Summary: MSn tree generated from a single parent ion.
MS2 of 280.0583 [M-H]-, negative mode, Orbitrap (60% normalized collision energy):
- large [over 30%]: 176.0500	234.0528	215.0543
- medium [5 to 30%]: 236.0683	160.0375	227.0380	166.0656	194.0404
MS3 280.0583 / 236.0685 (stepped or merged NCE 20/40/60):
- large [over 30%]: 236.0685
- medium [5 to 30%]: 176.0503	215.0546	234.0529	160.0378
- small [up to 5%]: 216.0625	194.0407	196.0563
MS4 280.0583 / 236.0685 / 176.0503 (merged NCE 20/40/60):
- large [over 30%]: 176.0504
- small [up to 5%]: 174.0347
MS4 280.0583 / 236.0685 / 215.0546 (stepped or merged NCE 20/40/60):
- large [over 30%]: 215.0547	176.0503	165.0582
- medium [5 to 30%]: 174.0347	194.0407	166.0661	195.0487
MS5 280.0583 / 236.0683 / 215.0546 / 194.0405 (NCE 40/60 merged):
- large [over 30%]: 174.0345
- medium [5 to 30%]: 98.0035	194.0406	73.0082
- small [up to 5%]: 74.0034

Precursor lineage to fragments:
C14H9F3NO2-, minus CO2 gives C13H9F3N-, minus F3H3 gives C13H6N-
C14H9F3NO2-, minus CO2 gives C13H9F3N-, minus FH2 gives C13H7F2N-, minus FH2 gives C13H5FN-
- Neutral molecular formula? C14H10F3NO2
- Connectivity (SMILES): O=C(O)c1ccccc1Nc1cccc(C(F)(F)F)c1
- Chemical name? flufenamic acid
